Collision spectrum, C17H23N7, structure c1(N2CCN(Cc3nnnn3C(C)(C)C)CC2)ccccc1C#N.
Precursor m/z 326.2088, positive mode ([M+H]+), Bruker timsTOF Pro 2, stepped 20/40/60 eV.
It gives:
102.0349, 2;
129.0458, 15;
130.0660, 3;
145.0773, 2;
157.0770, 47;
170.0732, 3;
185.0958, 14;
200.1197, 100;
270.1469, 18;
326.2097, 4
